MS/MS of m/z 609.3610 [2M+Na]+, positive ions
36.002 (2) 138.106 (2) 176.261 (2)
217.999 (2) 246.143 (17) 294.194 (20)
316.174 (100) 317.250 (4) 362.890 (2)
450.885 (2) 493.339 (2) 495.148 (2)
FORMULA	C14H23N5O2
PRECURSOR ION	C28H46N10NaO4+
FRAGMENTS	316.174 C14H23N5NaO2+
GROUPS	amide; tertiary amine; piperidine; morpholine
SMILES	Cn1cc(CN2CCCCC2C(=O)N2CCOCC2)nn1
INSTRUMENT	Bruker timsTOF Pro 2
COLLISION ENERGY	20 eV
CCS	233.2
